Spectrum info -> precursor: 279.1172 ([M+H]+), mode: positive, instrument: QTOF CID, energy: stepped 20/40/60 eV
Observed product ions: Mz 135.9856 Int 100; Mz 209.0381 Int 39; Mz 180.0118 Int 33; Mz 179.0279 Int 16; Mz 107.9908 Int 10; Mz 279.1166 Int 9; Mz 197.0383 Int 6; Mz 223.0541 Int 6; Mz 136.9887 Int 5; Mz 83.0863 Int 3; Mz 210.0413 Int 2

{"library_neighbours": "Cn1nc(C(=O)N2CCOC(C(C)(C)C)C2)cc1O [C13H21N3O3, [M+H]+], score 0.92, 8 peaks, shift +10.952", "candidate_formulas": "C14H18N2O2S (+3.7 ppm), C6H14F4N6O2 (-5.4 ppm), C7H18F3N4O2P (-7.3 ppm), C16H19ClO2 (+9.2 ppm); 28 CHNOPSFCl formulas within 10 ppm", "formula": "C14H18N2O2S", "fragments": "223.0541 C10H11N2O2S+; 209.0381 C9H9N2O2S+; 197.0383 C8H9N2O2S+; 180.0118 C8H6NO2S+; 179.0279 C8H7N2OS+; 135.9856 C6H2NOS+; 107.9908 C5H2NS+", "neutral_losses": "C4H8 (butene) to 223.0541", "smiles": "CC(C)(C)C1CN(C(=O)c2cscc2C#N)CCO1"}
